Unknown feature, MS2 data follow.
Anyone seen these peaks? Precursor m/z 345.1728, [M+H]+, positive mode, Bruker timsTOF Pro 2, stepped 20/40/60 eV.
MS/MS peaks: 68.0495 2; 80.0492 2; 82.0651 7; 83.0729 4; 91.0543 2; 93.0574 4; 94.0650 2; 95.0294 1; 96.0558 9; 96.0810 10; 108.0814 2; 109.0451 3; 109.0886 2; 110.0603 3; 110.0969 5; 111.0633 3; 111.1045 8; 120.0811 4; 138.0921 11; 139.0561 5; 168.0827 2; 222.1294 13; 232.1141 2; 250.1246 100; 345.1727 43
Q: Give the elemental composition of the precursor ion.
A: C18H22FN4O2+
Q: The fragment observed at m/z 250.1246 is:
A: C14H17FNO2+
Q: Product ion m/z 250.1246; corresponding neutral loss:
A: C4H5N3
Q: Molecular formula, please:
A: C18H21FN4O2
Q: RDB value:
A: 10
Q: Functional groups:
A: amide; tertiary amine; benzene ring; piperidine; pyrimidine; aryl fluoride
Q: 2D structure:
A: O=C(Nc1ncccn1)C1CCN(CCOc2cccc(F)c2)CC1
Q: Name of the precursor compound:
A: 1-[2-(3-fluorophenoxy)ethyl]-N-(pyrimidin-2-yl)piperidine-4-carboxamide
